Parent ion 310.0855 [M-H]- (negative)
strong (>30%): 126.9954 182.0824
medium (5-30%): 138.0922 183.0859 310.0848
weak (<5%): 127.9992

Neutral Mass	311.0924
Formula	C15H18ClNO4
Precursor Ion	C15H17ClNO4-
Fragments	182.0824 C9H12NO3-, 138.0922 C8H12NO-, 126.9954 C6H4ClO-
Smiles	CC1(C(=O)O)CCN(C(=O)CCOc2ccccc2Cl)C1
Name	1-[3-(2-chlorophenoxy)propanoyl]-3-methylpyrrolidine-3-carboxylic acid
Instrument	Bruker timsTOF Pro 2
Collision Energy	20 eV
Ccs	172.3
